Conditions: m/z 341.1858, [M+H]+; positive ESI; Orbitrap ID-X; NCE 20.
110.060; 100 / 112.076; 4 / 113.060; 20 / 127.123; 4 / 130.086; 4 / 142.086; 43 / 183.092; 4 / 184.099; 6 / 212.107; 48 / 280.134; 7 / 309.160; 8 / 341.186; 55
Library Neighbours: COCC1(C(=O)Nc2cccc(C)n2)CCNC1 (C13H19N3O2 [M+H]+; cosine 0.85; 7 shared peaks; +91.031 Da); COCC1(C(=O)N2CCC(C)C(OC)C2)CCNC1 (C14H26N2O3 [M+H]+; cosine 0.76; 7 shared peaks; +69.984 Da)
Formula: C20H24N2O3
Rdbe: 10
Smiles: COCC1(C(=O)Nc2ccc(Oc3ccc(C)cc3)cc2)CCNC1
